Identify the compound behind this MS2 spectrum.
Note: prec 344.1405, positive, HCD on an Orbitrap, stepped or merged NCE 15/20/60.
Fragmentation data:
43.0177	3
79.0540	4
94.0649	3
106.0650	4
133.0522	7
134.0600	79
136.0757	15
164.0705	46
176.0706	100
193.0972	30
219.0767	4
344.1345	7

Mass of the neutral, [M+H]+ basis: 344.1405 - 1.0073 = 343.1332 Da
Taking C18H18FN3O3 from the 31 candidates at 5 ppm (0.0 ppm error, RDBE 11).
Annotated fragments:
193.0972 C10H13N2O2+, loss of C8H6FNO
176.0706 C10H10NO2+, loss of C8H9FN2O
164.0705 C9H10NO2+, loss of C9H9FN2O
136.0757 C8H10NO+, loss of C10H9FN2O2
134.0600 C8H8NO+, loss of C10H11FN2O2
133.0522 C8H7NO+, loss of C10H12FN2O2
106.0650 C7H8N+, loss of C11H11FN2O3
Substructures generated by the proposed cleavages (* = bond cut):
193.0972 *NCc1ccc(-c2c(C)noc2C)o1
176.0706 *Cc1ccc(-c2c(C)noc2C)o1
164.0705 *c1ccc(-c2c(C)noc2C)o1
136.0757 *C(=O)NCc1ccc(*)cc1
With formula C18H18FN3O3, the structure that explains the spectrum is Cc1noc(C)c1-c1ccc(CNC(=O)NCc2ccc(F)cc2)o1.
